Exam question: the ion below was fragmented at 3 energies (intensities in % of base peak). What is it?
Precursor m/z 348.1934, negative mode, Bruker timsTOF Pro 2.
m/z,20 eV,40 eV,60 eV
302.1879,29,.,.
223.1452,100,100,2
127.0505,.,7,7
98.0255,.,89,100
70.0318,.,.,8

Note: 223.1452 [C12H19N2O2-] is the top peak at low CE, replaced by 98.0255 [C4H4NO2-] once the energy is high.
adduct: [M+HCOO]-
formula: C17H25N3O2
smiles: O=C(NCc1ccc[nH]1)C1CC(=O)N(C2CCCCCC2)C1
